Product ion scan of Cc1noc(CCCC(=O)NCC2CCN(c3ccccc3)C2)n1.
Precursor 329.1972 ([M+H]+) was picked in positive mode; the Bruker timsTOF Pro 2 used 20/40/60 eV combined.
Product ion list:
(77.0388 35),(83.0243 33),(104.0502 43),(106.0657 131),(111.0560 38),(125.0717 61),(132.0814 53),(146.0970 56),(153.0666 182),(155.0817 62),
(158.0971 128),(160.1128 211),(177.1390 50),(329.1979 1000)
CCS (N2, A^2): 176.7
